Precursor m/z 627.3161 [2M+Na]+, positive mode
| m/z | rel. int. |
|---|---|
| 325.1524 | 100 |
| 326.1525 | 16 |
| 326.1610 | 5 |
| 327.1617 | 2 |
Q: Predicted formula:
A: C17H22N2O3
Q: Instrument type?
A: Bruker timsTOF Pro 2
Q: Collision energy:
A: 60 eV
Q: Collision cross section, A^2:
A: 254.5
